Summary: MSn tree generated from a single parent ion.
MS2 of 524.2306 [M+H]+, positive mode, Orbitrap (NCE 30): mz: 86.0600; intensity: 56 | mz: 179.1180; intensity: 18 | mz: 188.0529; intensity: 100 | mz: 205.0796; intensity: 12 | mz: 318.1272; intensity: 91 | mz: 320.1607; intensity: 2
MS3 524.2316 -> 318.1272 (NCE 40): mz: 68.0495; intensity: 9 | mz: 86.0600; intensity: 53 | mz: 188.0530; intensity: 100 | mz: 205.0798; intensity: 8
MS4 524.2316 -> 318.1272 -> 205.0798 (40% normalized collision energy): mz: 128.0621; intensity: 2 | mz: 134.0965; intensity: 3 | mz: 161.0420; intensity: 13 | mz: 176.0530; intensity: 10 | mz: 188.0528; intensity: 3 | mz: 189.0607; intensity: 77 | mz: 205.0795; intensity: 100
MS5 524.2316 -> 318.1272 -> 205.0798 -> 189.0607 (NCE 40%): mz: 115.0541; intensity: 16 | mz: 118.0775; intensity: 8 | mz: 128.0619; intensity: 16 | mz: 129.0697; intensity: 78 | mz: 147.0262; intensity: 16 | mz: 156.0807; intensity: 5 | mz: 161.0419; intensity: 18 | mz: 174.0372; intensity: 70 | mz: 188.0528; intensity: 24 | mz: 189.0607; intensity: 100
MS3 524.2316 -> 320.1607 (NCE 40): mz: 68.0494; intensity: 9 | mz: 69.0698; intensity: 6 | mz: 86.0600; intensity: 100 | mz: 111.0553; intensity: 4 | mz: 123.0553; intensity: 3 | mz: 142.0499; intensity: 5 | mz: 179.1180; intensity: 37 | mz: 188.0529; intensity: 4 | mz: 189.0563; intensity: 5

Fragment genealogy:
C27H34N5O4S+ -(C11H14N2O2)-> C16H20N3O2S+ -(C5H7NO2)-> C11H13N2S+ -(H2N)-> C11H11NS+
C27H34N5O4S+ -(C11H12N2S)-> C16H22N3O4+
Molecular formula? C27H33N5O4S. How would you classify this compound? Organic acids and derivatives > Carboxylic acids and derivatives > Amino acids, peptides, and analogues. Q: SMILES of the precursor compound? Cc1ncsc1-c1ccc(CNC(=O)C2CC(O)CN2C(=O)C(NC(=O)C2(C#N)CC2)C(C)(C)C)cc1.
